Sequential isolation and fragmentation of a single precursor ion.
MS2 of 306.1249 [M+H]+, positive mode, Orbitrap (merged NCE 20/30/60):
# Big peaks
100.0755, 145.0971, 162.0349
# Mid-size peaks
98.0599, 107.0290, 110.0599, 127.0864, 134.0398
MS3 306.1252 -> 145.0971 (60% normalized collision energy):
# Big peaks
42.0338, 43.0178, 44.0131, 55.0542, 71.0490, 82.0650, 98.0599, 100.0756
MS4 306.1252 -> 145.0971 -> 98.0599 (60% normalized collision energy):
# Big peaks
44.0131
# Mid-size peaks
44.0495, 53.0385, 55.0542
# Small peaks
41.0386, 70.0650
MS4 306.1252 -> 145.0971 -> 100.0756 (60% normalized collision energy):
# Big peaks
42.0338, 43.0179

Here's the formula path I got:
C15H17FN3O3+ -(C9H4FNO)-> C6H13N2O2+ -(CH5NO)-> C5H8NO+
C15H17FN3O3+ -(C9H4FNO)-> C6H13N2O2+ -(CH3NO)-> C5H10NO+
Question: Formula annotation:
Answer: C15H16FN3O3
Question: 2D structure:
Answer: c1c(C(=O)N2CCC(O)(C(N)=O)CC2)[nH]c2cccc(F)c12
